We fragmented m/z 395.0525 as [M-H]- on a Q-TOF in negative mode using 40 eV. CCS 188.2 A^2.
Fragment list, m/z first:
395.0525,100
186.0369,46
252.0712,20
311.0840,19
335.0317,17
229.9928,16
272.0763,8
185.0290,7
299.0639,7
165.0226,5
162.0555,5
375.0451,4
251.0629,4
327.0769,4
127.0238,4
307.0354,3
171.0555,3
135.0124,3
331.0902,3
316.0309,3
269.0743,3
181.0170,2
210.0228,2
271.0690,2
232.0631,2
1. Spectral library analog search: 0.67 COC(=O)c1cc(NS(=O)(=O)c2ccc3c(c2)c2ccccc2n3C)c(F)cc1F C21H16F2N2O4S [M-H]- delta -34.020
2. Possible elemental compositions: C11H14ClFN6O7 (+0.3 ppm), C17H14F2N2O5S (+1.6 ppm), C12H14F6N2O4S (+4.9 ppm), C13H15F6O5P (+9.2 ppm), C11H19F3N2O6S2 (-9.8 ppm); 232 CHNOPSFCl formulas within 10 ppm
3. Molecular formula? C17H14F2N2O5S
4. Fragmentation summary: 375.0451 C17H12FN2O5S-; 335.0317 C15H9F2N2O3S-; 229.9928 C8H5FNO4S-; 186.0369 C8H6F2NO2-
5. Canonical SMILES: COC(=O)c1cc(NS(=O)(=O)c2ccc3c(c2)CCC(=O)N3)c(F)cc1F
6. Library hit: methyl 2,4-difluoro-5-(2-oxo-1,2,3,4-tetrahydroquinoline-6-sulfonamido)benzoate
